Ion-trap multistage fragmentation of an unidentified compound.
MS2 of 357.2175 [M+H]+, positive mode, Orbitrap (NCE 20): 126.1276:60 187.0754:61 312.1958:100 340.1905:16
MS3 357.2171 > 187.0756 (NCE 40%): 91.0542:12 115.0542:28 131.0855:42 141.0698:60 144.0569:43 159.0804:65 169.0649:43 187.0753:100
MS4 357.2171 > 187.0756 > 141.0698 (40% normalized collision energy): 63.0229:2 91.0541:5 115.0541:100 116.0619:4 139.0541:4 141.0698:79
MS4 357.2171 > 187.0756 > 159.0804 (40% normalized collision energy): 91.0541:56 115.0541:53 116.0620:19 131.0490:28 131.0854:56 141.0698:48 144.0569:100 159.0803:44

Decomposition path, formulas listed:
C21H29N2O3+ -(C9H18N2O)-> C12H11O2+ -(CH2O2)-> C11H9+
C21H29N2O3+ -(C9H18N2O)-> C12H11O2+ -(CO)-> C11H11O+
FORMULA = C21H28N2O3
SMILES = C(N)(=O)C1(NC(=O)C2CC23CCOc2ccccc23)CCC(C)(C)CC1
